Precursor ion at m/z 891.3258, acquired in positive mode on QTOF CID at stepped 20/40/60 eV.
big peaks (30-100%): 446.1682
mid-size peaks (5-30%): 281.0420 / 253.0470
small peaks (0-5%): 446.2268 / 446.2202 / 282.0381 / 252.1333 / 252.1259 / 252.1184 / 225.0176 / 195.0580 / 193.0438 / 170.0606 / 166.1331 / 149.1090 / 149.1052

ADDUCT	[2M+H]+
FORMULA	C21H27N5O2S2
SMILES	Cc1sc2nc(CSC(C)C(=O)N3CCCCC3c3cnn(C)c3)[nH]c(=O)c2c1C
